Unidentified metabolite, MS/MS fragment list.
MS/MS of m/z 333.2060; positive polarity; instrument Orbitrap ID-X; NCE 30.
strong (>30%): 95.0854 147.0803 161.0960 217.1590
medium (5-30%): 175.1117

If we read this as [M+H]+, the neutral should be 333.2060 - 1.0073 = 332.1987 Da.
Got 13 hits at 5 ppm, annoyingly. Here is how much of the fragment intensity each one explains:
C20H28O4 -0.1 ppm, 100%
C14H29N4O3P +3.0 ppm, 52%
C13H25FN6O3 +4.5 ppm, 52%
Most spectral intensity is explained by C20H28O4; it sits at -0.1 ppm with RDBE 7.
Fragment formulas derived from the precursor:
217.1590 C15H21O+, loss of C5H8O3
175.1117 C12H15O+, loss of C8H14O3
161.0960 C11H13O+, loss of C9H16O3
147.0803 C10H11O+, loss of C10H18O3
95.0854 C7H11+, loss of C13H18O4
Each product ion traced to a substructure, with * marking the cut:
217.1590 *C1CCC2=CC(=O)C(=C(C)C)CC2(C)C1C
161.0960 *CC1=CC(=O)C(=C(C)C)CC1(*)C
147.0803 *C1=CC(=O)C(=C(C)C)CC1(*)C
Final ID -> CC(=CCO)C(=O)OC1CCC2=CC(=O)C(=C(C)C)CC2(C)C1C | C20H28O4
Similar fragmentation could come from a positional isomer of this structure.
